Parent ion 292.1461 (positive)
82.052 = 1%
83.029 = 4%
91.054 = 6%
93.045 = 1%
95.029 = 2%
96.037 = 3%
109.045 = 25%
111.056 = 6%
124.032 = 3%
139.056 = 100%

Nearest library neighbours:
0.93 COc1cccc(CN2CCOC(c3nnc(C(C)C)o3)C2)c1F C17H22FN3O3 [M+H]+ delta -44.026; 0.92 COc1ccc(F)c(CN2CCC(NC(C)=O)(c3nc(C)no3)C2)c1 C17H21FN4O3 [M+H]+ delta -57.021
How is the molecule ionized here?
[M+H]+
What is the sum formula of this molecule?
C15H18FN3O2
Main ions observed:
139.056 C8H8FO+, 111.056 C5H7N2O+, 109.045 C7H6F+
Degree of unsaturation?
8
Elucidated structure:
Fc1ccc(OC)cc1CNC1CC(O)C1n1cccn1
Best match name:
(1R,2R,3S)-3-{[(2-fluoro-5-methoxyphenyl)methyl]amino}-2-(1H-pyrazol-1-yl)cyclobutan-1-ol
Instrument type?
Bruker timsTOF Pro 2
Which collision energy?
40 eV
Collision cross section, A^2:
165.4
